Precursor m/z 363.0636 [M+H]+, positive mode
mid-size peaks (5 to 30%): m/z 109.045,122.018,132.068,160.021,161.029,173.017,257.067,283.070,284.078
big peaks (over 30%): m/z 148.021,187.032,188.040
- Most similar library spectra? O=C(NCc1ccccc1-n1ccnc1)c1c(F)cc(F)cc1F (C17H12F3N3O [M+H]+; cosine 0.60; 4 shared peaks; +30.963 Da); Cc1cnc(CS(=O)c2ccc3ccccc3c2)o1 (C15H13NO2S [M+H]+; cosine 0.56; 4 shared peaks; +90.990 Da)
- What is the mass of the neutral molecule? 362.0559
- What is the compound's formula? C17H15FN2O2S2
- Give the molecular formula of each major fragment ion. 284.078 C16H13FN2S+; 188.040 C10H8N2S+; 187.032 C10H7N2S+; 161.029 C9H7NS+; 109.045 C7H6F+
- Putative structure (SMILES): CS(=O)(=O)Nc1ccc(-c2csc(Cc3ccc(F)cc3)n2)cc1
- Which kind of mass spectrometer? Orbitrap ID-X
- Energy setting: NCE 60%
